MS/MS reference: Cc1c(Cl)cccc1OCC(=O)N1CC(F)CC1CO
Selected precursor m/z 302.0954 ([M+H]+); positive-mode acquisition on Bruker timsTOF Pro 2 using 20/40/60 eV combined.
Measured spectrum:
tall (over 30%): 302.0953 [C14H18ClFNO3+] / 284.0851 [C14H16ClFNO2+] / 155.0266 / 125.0158 [C7H6Cl+] / 102.0719 [C5H9FN+]
medium (5 to 30%): 256.0903 [C13H16ClFNO+] / 161.0855 [C7H12FNO2+] / 143.0746 [C7H10FNO+] / 132.0826 [C6H11FNO+] / 130.0669 [C6H9FNO+] / 127.0318 / 120.0826 [C5H11FNO+] / 99.0000 [C5H4Cl+] / 91.0550 [C4H8FO+] / 89.0389 [C7H5+] / 82.0658 [C5H8N+]
